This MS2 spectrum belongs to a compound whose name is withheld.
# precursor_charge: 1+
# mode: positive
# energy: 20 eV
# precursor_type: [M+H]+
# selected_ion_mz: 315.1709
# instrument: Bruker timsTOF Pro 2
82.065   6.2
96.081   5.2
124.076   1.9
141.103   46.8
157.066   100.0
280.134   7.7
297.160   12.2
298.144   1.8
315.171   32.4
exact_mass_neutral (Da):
314.1630
Assign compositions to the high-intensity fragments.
297.160 C18H21N2O2+; 280.134 C18H18NO2+; 157.066 C11H9O+; 141.103 C7H13N2O+; 96.081 C6H10N+; 82.065 C5H8N+
Annotate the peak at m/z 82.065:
C5H8N+
Formula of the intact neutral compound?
C18H22N2O3
What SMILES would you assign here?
NC(=O)CC1(O)CCCN(C(=O)c2ccc3c(c2)CCC=C3)C1
